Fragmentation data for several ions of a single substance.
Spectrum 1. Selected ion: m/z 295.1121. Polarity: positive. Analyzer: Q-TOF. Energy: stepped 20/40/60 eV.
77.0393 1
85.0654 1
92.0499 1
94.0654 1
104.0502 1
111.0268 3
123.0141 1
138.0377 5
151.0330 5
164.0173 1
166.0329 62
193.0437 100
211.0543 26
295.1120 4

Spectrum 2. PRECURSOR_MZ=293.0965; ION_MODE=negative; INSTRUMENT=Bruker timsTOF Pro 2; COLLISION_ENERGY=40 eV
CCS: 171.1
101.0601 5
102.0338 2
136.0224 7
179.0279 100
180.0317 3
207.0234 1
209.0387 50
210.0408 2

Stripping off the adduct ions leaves 294.1048 from 295.1121 as [M+H]+, 294.1038 from 293.0965 as [M-H]-.
Elemental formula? C14H18N2O3S
What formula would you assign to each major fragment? from the [M-H]- precursor, 209.0387 C9H9N2O2S-; 179.0279 C8H7N2OS-; 101.0601 C5H9O2-
Output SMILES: CCCCC(=O)OCc1nc2sc(C)c(C)c2c(=O)[nH]1
What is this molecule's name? {5,6-dimethyl-4-oxo-3H,4H-thieno[2,3-d]pyrimidin-2-yl}methyl pentanoate
